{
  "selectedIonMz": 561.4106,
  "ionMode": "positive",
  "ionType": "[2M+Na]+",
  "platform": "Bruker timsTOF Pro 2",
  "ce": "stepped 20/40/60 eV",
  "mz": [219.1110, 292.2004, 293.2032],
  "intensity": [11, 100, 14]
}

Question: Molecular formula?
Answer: C14H27N3O2
Question: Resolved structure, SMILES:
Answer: CCN(CC)C(=O)NCCC(=O)NC1CCCCC1
